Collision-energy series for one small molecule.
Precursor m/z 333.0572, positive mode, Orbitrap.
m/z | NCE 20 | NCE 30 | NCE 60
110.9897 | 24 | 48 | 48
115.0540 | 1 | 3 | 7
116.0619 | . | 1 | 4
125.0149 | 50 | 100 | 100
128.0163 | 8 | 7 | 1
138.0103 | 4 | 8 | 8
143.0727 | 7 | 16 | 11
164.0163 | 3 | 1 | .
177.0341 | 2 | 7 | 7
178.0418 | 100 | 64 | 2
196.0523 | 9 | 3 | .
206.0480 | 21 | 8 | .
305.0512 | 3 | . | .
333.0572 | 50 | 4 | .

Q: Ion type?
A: [M+H]+
Q: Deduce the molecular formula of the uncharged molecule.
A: C15H13ClN4OS
Q: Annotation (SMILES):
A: O=C(NCc1cn(Cc2ccccc2Cl)nn1)c1cccs1
